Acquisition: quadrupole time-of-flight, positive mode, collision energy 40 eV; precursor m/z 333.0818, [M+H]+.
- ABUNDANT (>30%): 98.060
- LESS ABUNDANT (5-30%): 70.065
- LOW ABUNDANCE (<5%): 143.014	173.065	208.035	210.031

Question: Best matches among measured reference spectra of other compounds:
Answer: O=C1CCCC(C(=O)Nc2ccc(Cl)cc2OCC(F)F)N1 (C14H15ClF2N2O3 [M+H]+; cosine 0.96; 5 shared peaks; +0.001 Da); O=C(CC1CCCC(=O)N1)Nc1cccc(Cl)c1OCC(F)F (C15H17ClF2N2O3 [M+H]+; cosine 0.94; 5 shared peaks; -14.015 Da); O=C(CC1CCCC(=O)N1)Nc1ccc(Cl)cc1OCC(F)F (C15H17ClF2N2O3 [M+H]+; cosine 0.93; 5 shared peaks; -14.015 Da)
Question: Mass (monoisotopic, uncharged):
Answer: 332.0739
Question: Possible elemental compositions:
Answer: C15H13FN4O2S (+0.6 ppm), C14H15ClF2N2O3 (+1.8 ppm), C18H18ClO2P (+3.7 ppm); 88 CHNOPSFCl formulas within 10 ppm
Question: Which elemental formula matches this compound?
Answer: C14H15ClF2N2O3
Question: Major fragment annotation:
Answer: 208.035 C8H9ClF2NO+; 98.060 C5H8NO+; 70.065 C4H8N+
Question: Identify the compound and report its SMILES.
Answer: O=C1CCCC(C(=O)Nc2cccc(Cl)c2OCC(F)F)N1
